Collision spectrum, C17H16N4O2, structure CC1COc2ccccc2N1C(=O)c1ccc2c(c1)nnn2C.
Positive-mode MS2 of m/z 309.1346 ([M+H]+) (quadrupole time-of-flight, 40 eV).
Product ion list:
(104.0490,0.46) <C7H6N+>
(105.0350,0.36) <C7H5O+>
(132.0462,1.00) <C8H6NO+>
(133.0624,0.36)
(232.0889,0.04)
(275.1090,0.07) <C17H13N3O+>
Collision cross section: 249.7
